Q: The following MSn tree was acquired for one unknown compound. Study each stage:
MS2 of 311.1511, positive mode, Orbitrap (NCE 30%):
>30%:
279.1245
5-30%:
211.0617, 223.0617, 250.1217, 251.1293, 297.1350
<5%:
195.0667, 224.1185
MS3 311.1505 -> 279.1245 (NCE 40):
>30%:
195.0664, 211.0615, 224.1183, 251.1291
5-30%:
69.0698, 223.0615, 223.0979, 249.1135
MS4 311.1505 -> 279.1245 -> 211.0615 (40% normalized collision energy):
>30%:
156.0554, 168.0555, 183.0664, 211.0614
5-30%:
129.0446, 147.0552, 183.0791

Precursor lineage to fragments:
C17H19N4O2+ -(CH4O)-> C16H15N4O+ -(C5H8)-> C11H7N4O+
{"adduct": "[M+H]+", "formula": "C17H18N4O2", "name": "methyl cyano[3-(1-piperidinyl)-2-quinoxalinyl]acetate", "smiles": "COC(=O)C(C#N)c1nc2ccccc2nc1N1CCCCC1"}
